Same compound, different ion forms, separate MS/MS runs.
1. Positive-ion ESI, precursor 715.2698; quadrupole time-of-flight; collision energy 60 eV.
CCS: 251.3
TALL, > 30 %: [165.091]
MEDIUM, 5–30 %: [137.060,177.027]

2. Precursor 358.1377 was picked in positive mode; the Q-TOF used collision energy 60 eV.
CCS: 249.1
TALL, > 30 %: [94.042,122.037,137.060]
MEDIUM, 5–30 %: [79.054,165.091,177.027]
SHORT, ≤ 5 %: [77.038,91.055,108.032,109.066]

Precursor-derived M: 357.1313 from 715.2698 as [2M+H]+; 357.1304 from 358.1377 as [M+H]+.
formula: C16H18F3N3O3
fragments: from the [2M+H]+ precursor, 177.027 C6H4F3N2O+, 165.091 C10H13O2+, 137.060 C8H9O2+
smiles: CCOc1cc(CNC(=O)c2cnn(CC(F)(F)F)c2)ccc1OC
